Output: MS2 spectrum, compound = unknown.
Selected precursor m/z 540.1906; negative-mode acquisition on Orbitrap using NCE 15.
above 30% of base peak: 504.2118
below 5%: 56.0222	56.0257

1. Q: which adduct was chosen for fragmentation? [M+Cl]-
2. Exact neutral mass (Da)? 505.2213
3. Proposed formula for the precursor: C28H31ClN3O6-
4. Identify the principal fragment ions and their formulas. 504.2118 C28H30N3O6-
5. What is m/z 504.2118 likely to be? C28H30N3O6-
6. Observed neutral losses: ClH (hydrogen chloride) to 504.2118
7. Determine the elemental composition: C28H31N3O6
8. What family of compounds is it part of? Organoheterocyclic compounds > Piperidines > Benzylpiperidines
9. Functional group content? ester; methoxy; tertiary amine; nitro; benzene ring; piperidine
10. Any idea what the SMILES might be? COC(=O)C1=C(C)NC(C)=C(C(=O)OC2CCCN(Cc3ccccc3)C2)C1c1cccc([N+](=O)[O-])c1
11. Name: Benidipine
